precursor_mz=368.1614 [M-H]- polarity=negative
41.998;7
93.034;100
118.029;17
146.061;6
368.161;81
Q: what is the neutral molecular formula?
C20H23N3O4
Substructure-indicative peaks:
41.998 = cyanate
Which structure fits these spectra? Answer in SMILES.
N#CC1(CCCN2C(=O)NC3(CCOc4ccccc43)C2=O)CCOCC1
MS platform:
Orbitrap ID-X
Energy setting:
stepped or merged NCE 20/45/60
